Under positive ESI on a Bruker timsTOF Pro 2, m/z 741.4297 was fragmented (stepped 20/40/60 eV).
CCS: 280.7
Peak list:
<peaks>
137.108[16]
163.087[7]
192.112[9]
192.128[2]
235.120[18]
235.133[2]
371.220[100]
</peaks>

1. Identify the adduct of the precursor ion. [2M+H]+
2. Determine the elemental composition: C19H26N6O2
3. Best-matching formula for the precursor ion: C38H53N12O4+
4. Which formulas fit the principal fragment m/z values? 371.220 C19H27N6O2+; 235.120 C11H15N4O2+; 192.112 C10H14N3O+; 163.087 C9H11N2O+; 137.108 C8H13N2+
5. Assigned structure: Cc1cc(CNC(=O)NC2CCCN(c3nccn(C)c3=O)C2)cc(C)n1
